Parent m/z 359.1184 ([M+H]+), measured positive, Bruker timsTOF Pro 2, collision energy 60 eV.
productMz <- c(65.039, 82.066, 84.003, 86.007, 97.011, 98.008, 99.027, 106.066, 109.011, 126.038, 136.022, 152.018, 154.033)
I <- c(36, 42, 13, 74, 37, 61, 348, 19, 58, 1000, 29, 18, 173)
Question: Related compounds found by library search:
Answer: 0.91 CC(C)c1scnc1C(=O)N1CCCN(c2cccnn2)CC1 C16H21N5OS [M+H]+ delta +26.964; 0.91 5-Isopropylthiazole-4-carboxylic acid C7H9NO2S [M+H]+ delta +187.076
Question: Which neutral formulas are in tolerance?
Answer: C17H18N4O3S (+3.2 ppm), C12H24FN2O5PS (-4.6 ppm), C14H22N4O3S2 (-6.2 ppm), C17H15FN4O4 (+9.5 ppm); 103 CHNOPSFCl formulas within 10 ppm
Question: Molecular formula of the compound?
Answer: C17H18N4O3S
Question: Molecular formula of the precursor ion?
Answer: C17H19N4O3S+
Question: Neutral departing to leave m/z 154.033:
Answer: C10H11N3O2
Question: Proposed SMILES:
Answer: O=C(Nc1ccc(CN2C(=O)CNC2=O)cc1)c1ncsc1C(C)C
